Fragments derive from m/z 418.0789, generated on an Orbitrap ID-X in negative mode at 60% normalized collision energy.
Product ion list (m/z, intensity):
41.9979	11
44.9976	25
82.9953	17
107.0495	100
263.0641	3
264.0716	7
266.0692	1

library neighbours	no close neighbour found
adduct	[M+HCOO]-
neutral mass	373.0806
formula	C19H19NO3S2
precursor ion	C20H20NO5S2-
fragments	41.9979 CNO-
diagnostic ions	41.9979 = cyanate
smiles	Cc1ccccc1OCC(=O)NCC(O)(c1cccs1)c1cccs1
